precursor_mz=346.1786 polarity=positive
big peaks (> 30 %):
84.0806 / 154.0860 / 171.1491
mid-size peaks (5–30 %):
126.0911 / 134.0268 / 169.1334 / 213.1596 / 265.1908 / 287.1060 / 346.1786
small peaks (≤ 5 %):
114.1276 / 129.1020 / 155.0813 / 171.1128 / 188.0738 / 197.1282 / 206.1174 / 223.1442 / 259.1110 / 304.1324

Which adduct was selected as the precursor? [M+H]+. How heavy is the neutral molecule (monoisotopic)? 345.1722. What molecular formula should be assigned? C15H27N3O4S. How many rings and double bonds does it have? 4. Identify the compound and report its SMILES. CC(C)N1C(=O)CN(C(=O)CC2(C)CCS(=O)(=O)N2)CC1(C)C. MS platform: Orbitrap ID-X. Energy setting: NCE 30%.
